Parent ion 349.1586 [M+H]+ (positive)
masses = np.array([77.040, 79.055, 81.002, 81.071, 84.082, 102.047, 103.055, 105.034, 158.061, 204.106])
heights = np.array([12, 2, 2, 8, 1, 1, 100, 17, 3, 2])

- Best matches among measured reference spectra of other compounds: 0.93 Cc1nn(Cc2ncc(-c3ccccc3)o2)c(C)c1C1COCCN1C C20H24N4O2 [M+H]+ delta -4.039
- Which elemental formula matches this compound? C18H24N2O3S
- Which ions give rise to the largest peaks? 81.071 C6H9+, 77.040 C6H5+
- Structurally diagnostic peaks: 77.040 = phenyl
- Write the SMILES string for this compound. CN(Cc1ncc(-c2ccccc2)o1)C1CCCCC1S(C)(=O)=O
- Which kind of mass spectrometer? Bruker timsTOF Pro 2
- CE: 60 eV
- Collision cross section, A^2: 182.8
